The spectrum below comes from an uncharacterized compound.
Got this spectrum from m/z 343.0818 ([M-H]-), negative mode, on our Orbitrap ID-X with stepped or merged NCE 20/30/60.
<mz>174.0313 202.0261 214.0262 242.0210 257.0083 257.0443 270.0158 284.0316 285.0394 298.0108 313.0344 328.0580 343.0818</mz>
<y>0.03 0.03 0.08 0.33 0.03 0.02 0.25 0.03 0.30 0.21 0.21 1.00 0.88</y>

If [M-H]- is correct, the neutral compound is 343.0818 + 1.0073 = 344.0891 Da.
Formula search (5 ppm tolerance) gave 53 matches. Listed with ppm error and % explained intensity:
C16H18F2O4S -0.9 ppm, 100%
C10H17F5O7 -1.1 ppm, 95%
C18H16O7 -1.5 ppm, 100%
C13H13N8O2P -2.4 ppm, 95%
Candidate C18H16O7 preferred (-1.5 ppm, RDBE 11); candidates such as C16H18F2O4S achieve the same coverage only with more heteroatom kinds.
Breaking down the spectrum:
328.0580 C17H12O7-, loss of a methyl radical (CH3)
313.0344 C16H9O7-, loss of C2H6
285.0394 C15H9O6-, loss of C3H6O
Confirmed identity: Obtusin, C18H16O7, c1c(C)c(O)c(OC)c2c1C(=O)c1cc(OC)c(OC)c(O)c1C2=O
Biosynthetic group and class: Polyketides / Polycyclic aromatic polyketides
